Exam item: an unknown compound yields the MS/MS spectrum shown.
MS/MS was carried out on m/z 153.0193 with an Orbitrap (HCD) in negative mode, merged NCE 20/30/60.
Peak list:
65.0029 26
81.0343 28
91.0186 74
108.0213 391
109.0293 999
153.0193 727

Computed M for [M-H]-: 153.0193 + 1.0073 = 154.0266
My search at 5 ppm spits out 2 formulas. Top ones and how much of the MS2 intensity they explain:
C7H6O4 -0.2 ppm, 100%
C5H8F2OS +1.2 ppm, 2%
Result: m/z 109.0293 explained (C6H5O2-, C7H6O4); not explained (C5H8F2OS).
Fragment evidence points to C7H6O4; deviation -0.2 ppm, 5 rings plus double bonds.
The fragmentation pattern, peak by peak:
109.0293 C6H5O2-, loss of carbon dioxide (CO2)
108.0213 C6H4O2-, loss of CHO2
91.0186 C6H3O-, loss of CH2O3
The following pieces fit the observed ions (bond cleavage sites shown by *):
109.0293 *c1cccc(O)c1O
108.0213 *c1cccc(O)c1O
The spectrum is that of 2,3-Dihydroxybenzoic acid, C7H6O4, SMILES c1(O)c(O)cccc1C(=O)O.
